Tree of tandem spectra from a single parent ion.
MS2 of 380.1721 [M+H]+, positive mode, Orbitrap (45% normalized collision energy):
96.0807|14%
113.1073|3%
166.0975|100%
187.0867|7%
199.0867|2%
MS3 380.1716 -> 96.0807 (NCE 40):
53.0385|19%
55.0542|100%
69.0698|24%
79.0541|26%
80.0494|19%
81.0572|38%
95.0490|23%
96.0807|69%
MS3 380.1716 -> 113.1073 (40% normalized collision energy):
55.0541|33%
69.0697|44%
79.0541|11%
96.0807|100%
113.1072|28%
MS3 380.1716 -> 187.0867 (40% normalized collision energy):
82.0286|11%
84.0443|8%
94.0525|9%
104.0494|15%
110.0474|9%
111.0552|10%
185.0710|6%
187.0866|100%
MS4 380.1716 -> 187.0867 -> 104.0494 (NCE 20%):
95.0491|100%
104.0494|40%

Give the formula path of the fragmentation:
C20H22N5O3+ -(C9H11N3O2)-> C11H11N2O+
{"formula": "C20H21N5O3", "smiles": "O=C(Cn1nc2n(c1=O)CCCCC2)Nc1cnccc1Oc1ccccc1"}
